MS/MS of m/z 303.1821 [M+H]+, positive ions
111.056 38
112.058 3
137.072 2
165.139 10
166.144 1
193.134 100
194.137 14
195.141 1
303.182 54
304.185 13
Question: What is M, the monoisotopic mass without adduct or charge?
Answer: 302.1743
Question: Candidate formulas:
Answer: C16H22N4O2 (+1.8 ppm), C16H30OS2 (+3.4 ppm), C13H26ClF3N2 (+3.8 ppm), C10H24F2N4O4 (-5.8 ppm), C11H22F4N4O (+6.1 ppm); 16 CHNOPSFCl formulas within 10 ppm
Question: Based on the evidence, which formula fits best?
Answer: C16H22N4O2
Question: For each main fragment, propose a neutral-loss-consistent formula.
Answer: 193.134 C11H17N2O+; 165.139 C10H17N2+; 111.056 C5H7N2O+
Question: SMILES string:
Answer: Cc1nn(CC(C)C)c(C)c1CC(=O)Nc1ncccc1O
Question: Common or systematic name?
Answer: 2-[3,5-dimethyl-1-(2-methylpropyl)-1H-pyrazol-4-yl]-N-(3-hydroxypyridin-2-yl)acetamide
Question: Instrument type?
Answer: Bruker timsTOF Pro 2
Question: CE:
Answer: 20 eV
Question: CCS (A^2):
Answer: 177.0
